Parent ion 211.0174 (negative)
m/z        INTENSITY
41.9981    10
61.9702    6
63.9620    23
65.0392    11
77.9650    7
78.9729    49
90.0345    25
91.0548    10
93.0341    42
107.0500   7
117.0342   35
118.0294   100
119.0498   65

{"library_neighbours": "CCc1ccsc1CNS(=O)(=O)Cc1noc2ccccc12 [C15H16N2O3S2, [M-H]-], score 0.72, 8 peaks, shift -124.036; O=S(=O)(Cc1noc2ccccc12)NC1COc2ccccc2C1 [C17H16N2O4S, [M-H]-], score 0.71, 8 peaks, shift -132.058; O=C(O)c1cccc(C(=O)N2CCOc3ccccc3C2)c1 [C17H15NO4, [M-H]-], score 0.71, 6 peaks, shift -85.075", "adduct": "[M-H]-", "formula": "C8H8N2O3S", "class": "Organoheterocyclic compounds / Benzisoxazoles", "smiles": "NS(=O)(=O)Cc1noc2ccccc12", "name": "zonisamide", "instrument": "Orbitrap ID-X", "collision_energy": "NCE 60"}
